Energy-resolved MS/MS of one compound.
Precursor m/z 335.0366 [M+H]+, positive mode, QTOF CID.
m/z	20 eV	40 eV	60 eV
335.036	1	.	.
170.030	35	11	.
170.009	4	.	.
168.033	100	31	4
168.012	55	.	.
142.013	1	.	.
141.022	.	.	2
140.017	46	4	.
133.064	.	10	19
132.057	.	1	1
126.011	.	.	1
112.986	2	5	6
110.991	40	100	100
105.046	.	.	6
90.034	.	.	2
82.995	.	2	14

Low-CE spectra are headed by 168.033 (C7H7ClN3+); high-CE spectra are headed by 110.991 (C5H3OS+).
Question: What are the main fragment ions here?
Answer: 168.033 C7H7ClN3+, 168.012 C7H6NO2S+, 140.017 C6H6NOS+, 110.991 C5H3OS+, 82.995 C4H3S+
Question: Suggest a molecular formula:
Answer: C14H11ClN4O2S
Question: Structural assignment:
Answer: O=C(CNC(=O)c1ccsc1)Nc1n[nH]c2c(Cl)cccc12
